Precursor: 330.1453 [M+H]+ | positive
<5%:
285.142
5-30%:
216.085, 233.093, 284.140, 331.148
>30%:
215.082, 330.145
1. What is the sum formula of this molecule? C17H19N3O4
2. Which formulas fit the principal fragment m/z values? 284.140 C16H18N3O2+, 215.082 C12H11N2O2+
3. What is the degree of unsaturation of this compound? 10
4. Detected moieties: carboxylic acid, amide, methoxy, benzene ring, pyrrolidine, pyrazole
5. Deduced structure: COc1ccc(C)cc1-n1ccc(C(=O)N2CCCC2C(=O)O)n1
6. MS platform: Bruker timsTOF Pro 2
7. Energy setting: 20 eV
8. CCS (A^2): 179.8
